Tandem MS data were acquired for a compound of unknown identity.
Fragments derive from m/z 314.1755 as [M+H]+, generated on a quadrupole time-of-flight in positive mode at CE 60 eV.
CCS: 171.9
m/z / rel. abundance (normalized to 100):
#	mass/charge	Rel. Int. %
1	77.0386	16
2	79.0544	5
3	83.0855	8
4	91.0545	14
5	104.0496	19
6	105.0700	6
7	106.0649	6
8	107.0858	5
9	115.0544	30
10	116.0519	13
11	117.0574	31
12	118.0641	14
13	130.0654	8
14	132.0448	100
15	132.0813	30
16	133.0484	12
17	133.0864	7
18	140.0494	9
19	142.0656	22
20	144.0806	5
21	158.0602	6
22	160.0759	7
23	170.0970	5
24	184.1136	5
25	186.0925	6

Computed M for [M+H]+: 314.1755 - 1.0073 = 313.1682
Accurate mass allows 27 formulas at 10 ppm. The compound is C19H23NO3 (+1.4 ppm, 9 rings plus double bonds).
Key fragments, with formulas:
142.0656 C10H8N+, loss of C9H16O3
140.0494 C10H6N+, loss of C9H18O3
132.0813 C9H10N+, loss of C10H14O3
132.0448 C8H6NO+, loss of C11H18O2
117.0574 C8H7N+, loss of C11H17O3
115.0544 C9H7+, loss of C10H17NO3
104.0496 C7H6N+, loss of C12H18O3
91.0545 C7H7+, loss of C12H17NO3; benzyl/tropylium
77.0386 C6H5+, loss of C13H19NO3; phenyl
Everything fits 4,7,7-trimethyl-1-(1,2,3,4-tetrahydroquinoline-1-carbonyl)-2-oxabicyclo[2.2.1]heptan-3-one, C19H23NO3, SMILES CC12CCC(C(=O)N3CCCc4ccccc43)(OC1=O)C2(C)C.
Class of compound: Quinolines and derivatives
